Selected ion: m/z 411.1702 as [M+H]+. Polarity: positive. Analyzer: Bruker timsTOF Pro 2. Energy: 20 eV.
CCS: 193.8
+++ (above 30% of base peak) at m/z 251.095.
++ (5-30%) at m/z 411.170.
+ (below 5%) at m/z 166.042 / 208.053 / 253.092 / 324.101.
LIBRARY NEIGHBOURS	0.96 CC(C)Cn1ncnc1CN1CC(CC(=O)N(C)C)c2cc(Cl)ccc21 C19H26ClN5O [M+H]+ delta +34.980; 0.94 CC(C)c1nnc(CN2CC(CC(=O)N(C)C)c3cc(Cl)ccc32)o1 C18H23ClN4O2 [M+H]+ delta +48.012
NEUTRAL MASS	410.1622
FORMULA	C21H23ClN6O
FRAGMENTS	251.095 C13H16ClN2O+
RDBE	13
SMILES	CN(C)C(=O)CC1CN(Cc2nnnn2Cc2ccccc2)c2ccc(Cl)cc21
NAME	2-{1-[(1-benzyl-1H-1,2,3,4-tetrazol-5-yl)methyl]-5-chloro-2,3-dihydro-1H-indol-3-yl}-N,N-dimethylacetamide
